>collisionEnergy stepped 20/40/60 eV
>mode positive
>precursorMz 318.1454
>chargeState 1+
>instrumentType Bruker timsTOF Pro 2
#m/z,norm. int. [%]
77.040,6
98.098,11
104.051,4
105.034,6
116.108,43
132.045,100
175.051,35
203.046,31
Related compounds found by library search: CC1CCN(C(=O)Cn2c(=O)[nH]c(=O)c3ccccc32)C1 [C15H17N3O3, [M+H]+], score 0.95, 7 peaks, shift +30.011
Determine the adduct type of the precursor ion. [M+H]+
Suggest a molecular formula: C16H19N3O4
Annotate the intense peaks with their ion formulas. 203.046 C10H7N2O3+, 175.051 C9H7N2O2+, 116.108 C6H14NO+
Which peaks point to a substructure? 77.040 = phenyl
Double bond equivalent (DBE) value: 9
Translate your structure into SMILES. CC1CN(C(=O)Cn2c(=O)[nH]c(=O)c3ccccc32)CCC1O
